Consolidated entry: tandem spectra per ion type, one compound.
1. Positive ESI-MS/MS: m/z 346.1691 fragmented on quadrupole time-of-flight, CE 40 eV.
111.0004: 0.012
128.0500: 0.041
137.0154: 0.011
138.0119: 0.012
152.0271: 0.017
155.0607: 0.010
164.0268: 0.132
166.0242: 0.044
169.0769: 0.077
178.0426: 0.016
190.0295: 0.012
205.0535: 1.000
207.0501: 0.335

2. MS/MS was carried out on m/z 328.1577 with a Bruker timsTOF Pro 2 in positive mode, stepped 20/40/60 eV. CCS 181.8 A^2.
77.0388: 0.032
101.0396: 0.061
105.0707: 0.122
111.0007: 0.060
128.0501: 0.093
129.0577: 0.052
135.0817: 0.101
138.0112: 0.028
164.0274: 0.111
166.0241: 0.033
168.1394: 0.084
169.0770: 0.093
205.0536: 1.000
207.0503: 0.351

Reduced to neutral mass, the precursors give 345.1618 from 346.1691 as [M+H]+; 345.1610 from 328.1577 as [M+H-H2O]+.
Q: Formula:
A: C19H24ClN3O
Q: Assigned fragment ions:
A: from the [M+H]+ precursor, 205.0535 C11H10ClN2+, 169.0769 C11H9N2+
Q: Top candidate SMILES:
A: Cc1nn(-c2ccccc2Cl)cc1CNCC(O)(C1CC1)C1CC1
